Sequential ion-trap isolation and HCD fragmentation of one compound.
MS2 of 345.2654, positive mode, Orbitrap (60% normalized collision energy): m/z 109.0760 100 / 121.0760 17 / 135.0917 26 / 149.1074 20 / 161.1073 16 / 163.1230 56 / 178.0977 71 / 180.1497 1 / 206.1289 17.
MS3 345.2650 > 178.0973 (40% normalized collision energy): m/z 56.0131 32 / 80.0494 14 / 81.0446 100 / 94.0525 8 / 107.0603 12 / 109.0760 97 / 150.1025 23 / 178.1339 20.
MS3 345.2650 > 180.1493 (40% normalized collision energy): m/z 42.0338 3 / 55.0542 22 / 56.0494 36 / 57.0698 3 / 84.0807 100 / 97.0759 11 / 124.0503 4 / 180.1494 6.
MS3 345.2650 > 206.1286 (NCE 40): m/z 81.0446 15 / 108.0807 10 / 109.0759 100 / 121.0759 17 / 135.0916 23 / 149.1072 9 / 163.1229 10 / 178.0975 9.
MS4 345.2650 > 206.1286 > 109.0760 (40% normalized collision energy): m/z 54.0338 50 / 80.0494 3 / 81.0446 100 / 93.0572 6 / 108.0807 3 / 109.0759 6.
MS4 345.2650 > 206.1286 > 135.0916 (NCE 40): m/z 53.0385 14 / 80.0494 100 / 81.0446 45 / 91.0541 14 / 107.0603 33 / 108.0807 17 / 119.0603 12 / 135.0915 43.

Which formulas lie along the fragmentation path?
C20H33N4O+ -(C11H21N)-> C9H12N3O+
C20H33N4O+ -(C10H15NO)-> C10H18N3+
C20H33N4O+ -(C9H17N)-> C11H16N3O+ -(C5H7NO)-> C6H9N2+
C20H33N4O+ -(C9H17N)-> C11H16N3O+ -(C3H5NO)-> C8H11N2+
So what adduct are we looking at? [M+H]+. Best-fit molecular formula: C20H32N4O. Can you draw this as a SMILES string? CCn1cc(C2CCN(C(=O)NCCC3=CCCCCC3)CC2)cn1.
